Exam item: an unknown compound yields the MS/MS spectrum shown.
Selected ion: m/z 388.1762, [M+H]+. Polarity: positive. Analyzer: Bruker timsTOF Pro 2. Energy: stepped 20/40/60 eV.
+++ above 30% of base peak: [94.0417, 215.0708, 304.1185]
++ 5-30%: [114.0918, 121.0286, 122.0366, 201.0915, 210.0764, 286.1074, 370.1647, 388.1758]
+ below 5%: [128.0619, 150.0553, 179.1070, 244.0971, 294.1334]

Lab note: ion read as [M+H]+, so M = 388.1762 - 1.0073 = 387.1689 Da.
Searched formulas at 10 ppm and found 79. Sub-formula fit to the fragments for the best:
C12H27FN5O6P +1.6 ppm, 88%
C21H25NO6 +1.9 ppm, 100%
C11H23F2N7O6 +2.9 ppm, 88%
Consensus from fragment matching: C21H25NO6 (+1.9 ppm error, RDBE 10).
Observed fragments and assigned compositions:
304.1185 C16H18NO5+, loss of C5H8O
286.1074 C16H16NO4+, loss of C5H10O2
215.0708 C13H11O3+, loss of C8H15NO3
122.0366 C7H6O2+, loss of C14H20NO4
94.0417 C6H6O+, loss of C15H20NO5
Candidate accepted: Cc1oc(C(=O)N(CCC(=O)O)C2CCOCC2)cc1COc1ccccc1, C21H25NO6.
